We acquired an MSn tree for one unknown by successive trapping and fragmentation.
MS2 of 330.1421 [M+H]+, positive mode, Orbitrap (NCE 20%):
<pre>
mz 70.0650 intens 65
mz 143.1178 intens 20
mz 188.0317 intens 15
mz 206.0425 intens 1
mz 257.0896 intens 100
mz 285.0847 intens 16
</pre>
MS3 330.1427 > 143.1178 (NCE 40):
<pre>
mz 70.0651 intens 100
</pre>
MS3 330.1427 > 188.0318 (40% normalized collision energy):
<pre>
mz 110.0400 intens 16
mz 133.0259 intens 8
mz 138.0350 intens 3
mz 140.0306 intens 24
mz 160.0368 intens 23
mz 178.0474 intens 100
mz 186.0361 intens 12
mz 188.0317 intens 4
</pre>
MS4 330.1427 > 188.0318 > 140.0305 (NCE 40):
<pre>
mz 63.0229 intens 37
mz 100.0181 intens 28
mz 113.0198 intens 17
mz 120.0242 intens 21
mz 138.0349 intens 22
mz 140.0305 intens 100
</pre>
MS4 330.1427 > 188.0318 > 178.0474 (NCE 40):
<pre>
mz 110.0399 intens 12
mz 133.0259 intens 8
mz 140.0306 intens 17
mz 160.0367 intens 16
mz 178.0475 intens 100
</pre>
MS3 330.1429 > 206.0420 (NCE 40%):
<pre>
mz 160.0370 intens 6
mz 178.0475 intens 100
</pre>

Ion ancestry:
C15H19F3N3O2+ -(C8H4F3NO)-> C7H15N2O+
C15H19F3N3O2+ -(C7H14N2O)-> C8H5F3NO+ -(CHFO)-> C7H4F2N+
{"formula": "C15H18F3N3O2", "smiles": "CN(C)C(=O)C1CCCN1C(=O)Cc1cccc(C(F)(F)F)n1"}
